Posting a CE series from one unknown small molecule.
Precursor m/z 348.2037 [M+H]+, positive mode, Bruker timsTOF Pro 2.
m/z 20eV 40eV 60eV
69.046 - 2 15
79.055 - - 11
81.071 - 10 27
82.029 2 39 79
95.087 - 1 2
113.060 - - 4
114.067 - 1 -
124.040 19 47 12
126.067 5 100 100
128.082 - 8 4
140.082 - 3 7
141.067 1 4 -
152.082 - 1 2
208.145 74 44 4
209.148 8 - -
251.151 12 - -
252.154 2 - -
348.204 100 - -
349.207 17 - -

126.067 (C5H8N3O+) becomes the base peak at high energy, while 348.204 (C17H26N5O3+) holds that role at low energy.
1. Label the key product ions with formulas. 251.151 C12H19N4O2+, 208.145 C11H18N3O+, 126.067 C5H8N3O+, 124.040 C6H6NO2+, 82.029 C4H4NO+, 81.071 C6H9+, 79.055 C6H7+
2. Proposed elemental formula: C17H25N5O3
3. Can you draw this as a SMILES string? Cc1noc(C)c1C(=O)NC1CCCCC1Cc1nn(C)c(=O)n1C
